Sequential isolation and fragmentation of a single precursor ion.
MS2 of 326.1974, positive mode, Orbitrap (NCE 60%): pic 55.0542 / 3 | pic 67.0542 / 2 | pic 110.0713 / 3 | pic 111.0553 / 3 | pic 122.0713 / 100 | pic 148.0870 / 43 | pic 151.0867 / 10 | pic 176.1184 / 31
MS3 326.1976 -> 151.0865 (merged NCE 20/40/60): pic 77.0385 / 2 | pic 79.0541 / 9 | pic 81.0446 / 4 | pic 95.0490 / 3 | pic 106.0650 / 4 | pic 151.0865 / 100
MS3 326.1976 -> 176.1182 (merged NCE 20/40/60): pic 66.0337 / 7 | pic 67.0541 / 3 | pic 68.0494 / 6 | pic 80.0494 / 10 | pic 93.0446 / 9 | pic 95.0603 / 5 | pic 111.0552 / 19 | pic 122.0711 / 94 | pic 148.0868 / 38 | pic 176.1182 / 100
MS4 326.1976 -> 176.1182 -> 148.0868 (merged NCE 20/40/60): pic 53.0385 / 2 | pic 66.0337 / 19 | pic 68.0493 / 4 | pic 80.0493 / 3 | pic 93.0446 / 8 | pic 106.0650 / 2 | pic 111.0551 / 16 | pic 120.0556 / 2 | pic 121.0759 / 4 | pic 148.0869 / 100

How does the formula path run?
C18H24N5O+ -(C10H13N3)-> C8H11N2O+
C18H24N5O+ -(C8H10N2O)-> C10H14N3+ -(C2H4)-> C8H10N3+
{"adduct": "[M+H]+", "formula": "C18H23N5O", "smiles": "Cc1ccnc(N2CCC(n3nc4c(cc3=O)CCCC4)CC2)n1"}
